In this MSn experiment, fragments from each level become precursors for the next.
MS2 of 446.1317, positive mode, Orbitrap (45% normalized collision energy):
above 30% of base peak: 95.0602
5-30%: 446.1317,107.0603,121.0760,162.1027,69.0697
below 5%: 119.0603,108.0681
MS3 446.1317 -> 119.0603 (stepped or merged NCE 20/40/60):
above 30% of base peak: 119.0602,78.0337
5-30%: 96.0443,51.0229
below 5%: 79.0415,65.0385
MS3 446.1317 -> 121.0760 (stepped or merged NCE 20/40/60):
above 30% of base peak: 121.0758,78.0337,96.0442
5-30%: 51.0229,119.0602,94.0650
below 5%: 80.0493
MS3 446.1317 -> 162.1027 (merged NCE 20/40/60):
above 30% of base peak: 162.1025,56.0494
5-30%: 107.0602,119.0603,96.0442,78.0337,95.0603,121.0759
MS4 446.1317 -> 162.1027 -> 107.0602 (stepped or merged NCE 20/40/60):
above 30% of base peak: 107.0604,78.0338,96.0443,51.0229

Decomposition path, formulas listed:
C20H24N5O3S2+ -(C13H17N3O3S2)-> C7H7N2+
C20H24N5O3S2+ -(C13H15N3O3S2)-> C7H9N2+
C20H24N5O3S2+ -(C11H12N2O3S2)-> C9H12N3+ -(C3H5N)-> C6H7N2+
- Which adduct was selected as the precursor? [M+H]+
- Which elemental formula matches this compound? C20H23N5O3S2
- Structure, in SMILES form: O=S(=O)(c1cc(-c2noc(C3CCCC3)n2)cs1)N1CCN(c2ccccn2)CC1
- Name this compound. 1-{[4-(5-CYCLOPENTYL-1,2,4-OXADIAZOL-3-YL)THIOPHEN-2-YL]SULFONYL}-4-(PYRIDIN-2-YL)PIPERAZINE
